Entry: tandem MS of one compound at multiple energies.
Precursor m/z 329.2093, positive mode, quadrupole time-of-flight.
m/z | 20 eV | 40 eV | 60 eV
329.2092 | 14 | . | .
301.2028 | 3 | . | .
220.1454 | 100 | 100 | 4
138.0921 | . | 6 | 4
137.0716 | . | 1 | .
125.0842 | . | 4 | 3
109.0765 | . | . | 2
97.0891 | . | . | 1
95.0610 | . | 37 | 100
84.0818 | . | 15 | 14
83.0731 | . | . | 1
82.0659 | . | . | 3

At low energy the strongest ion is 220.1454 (C12H18N3O+), but at high energy 95.0610 (C5H7N2+) outgrows it.
What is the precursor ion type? [M+H]+
Product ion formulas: 220.1454 C12H18N3O+, 95.0610 C5H7N2+, 84.0818 C5H10N+
Molecular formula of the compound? C17H24N6O
Annotated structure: Cn1nccc1CCC(=O)N1CCCC1Cn1cc(C2CC2)nn1
